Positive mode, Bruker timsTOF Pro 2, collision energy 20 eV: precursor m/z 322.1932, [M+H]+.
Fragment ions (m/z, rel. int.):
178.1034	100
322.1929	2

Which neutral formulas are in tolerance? C17H24FN3O2 (+2.1 ppm), C12H25ClFN7 (+4.7 ppm), C14H28FN3O2S (-8.4 ppm); 17 CHNOPSFCl formulas within 10 ppm
Best-fit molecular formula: C17H24FN3O2
Can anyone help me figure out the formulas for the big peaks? 178.1034 C11H13FN+
Structure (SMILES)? COC1CC(C(N)=O)N(Cc2c(F)cccc2N2CCCC2)C1
